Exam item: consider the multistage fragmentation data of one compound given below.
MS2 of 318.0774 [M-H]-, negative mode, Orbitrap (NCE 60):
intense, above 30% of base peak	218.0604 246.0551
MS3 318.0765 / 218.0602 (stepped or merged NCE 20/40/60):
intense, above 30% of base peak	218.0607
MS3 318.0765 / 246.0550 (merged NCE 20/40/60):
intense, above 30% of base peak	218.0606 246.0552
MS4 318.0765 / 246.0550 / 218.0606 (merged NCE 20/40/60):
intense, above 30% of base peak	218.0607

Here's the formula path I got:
C19H12NO4-, minus C4H4O3 gives C15H8NO-
C19H12NO4-, minus C3H4O2 gives C16H8NO2-, minus CO gives C15H8NO-
formula: C19H13NO4
smiles: CCOC(=O)c1c2c3c(cccc3[nH]c1=O)C(=O)c1ccccc1-2
name: NQDI-1
